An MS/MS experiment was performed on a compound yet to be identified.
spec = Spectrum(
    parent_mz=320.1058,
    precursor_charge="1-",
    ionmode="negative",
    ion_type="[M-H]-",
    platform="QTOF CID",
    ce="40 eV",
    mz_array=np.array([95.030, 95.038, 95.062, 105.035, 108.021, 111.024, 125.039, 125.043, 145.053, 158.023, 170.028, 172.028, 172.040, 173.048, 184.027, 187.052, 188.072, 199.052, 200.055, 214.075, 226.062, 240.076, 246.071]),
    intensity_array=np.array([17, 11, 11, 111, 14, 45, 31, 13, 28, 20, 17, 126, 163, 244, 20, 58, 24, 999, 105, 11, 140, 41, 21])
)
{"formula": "C15H16FN3O4", "smiles": "CC(C)(C(=O)O)n1cc(NC(=O)c2ccc(OC)cc2F)cn1"}
